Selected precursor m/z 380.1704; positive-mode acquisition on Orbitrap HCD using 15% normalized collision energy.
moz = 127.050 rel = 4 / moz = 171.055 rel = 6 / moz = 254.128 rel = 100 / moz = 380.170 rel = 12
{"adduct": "[M+H]+", "neutral_mass": "379.1644", "candidate_formulas": "C14H28F3NO5S (-2.4 ppm), C18H20F3N5O (+3.0 ppm), C20H21N5O3 (-3.5 ppm); 40 CHNOPSFCl formulas within 5 ppm", "formula": "C20H21N5O3", "name": "5-methoxy-2-({1-[3-(1H-pyrazol-1-yl)benzoyl]piperidin-4-yl}oxy)pyrimidine", "smiles": "COc1cnc(OC2CCN(C(=O)c3cccc(-n4cccn4)c3)CC2)nc1"}
